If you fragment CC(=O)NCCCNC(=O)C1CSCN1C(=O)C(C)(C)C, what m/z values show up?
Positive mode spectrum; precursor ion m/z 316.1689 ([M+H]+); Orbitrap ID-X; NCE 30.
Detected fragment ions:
57.070 ... 999 <C4H9+>, 85.065 ... 52 <C5H9O+>, 100.076 ... 85 <C5H10NO+>, 117.102 ... 45 <C5H13N2O+>, 172.079 ... 121 <C8H14NOS+>, 173.074 ... 104 <C7H13N2OS+>, 200.074 ... 207 <C9H14NO2S+>, 232.112 ... 51 <C9H18N3O2S+>
